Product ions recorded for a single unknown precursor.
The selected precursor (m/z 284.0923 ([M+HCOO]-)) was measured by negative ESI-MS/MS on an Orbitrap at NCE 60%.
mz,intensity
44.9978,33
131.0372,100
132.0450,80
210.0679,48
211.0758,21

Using [M+HCOO]-, the arithmetic 284.0923 - 44.9982 gives 239.0941 Da for M.
Got 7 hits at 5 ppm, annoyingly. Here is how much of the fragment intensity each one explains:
C10H14ClN5 +1.4 ppm, 100%
C15H13NO2 -2.2 ppm, 100%
C6H15FN5O2P -2.7 ppm, 100%
C8H10FN7O +4.2 ppm, 100%
Product-ion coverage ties C15H13NO2 with C10H14ClN5; formula assigned as C15H13NO2 (-2.2 ppm, RDBE 10).
Fragment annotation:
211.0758 C14H11O2-, loss of C2H3NO2
132.0450 C8H6NO-, loss of C8H8O3
131.0372 C8H5NO-, loss of C8H9O3
Annotated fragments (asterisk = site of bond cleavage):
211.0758 *C(Cc1ccc(O)cc1)c1ccc(O)cc1
132.0450 *C(C#N)c1ccc(O)cc1
131.0372 *C(C#N)c1ccc(O)cc1
Best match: N#CC(Cc1ccc(O)cc1)c1ccc(O)cc1 [C15H13NO2]
Why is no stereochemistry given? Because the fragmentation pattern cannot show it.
